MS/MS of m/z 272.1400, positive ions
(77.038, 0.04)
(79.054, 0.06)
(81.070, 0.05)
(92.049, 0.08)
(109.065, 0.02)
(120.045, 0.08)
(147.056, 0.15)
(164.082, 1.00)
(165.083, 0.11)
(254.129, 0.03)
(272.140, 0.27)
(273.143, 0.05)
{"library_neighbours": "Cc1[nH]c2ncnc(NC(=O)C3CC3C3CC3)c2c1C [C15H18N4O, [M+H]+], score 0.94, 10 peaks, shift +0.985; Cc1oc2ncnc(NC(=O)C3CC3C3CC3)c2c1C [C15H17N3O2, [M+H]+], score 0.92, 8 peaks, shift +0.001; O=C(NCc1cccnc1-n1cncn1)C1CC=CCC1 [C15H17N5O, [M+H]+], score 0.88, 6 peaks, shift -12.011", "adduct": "[M+H]+", "formula": "C15H17N3O2", "fragments": "254.129 C15H16N3O+; 164.082 C8H10N3O+; 147.056 C8H7N2O+; 81.070 C6H9+; 79.054 C6H7+", "groups": "amide, furan, pyrimidine, alkyne", "smiles": "C#CCCCCC(=O)Nc1ncnc2oc(C)c(C)c12", "name": "N-{5,6-dimethylfuro[2,3-d]pyrimidin-4-yl}hept-6-ynamide", "instrument": "Bruker timsTOF Pro 2", "collision_energy": "stepped 20/40/60 eV", "ccs": "163.1"}
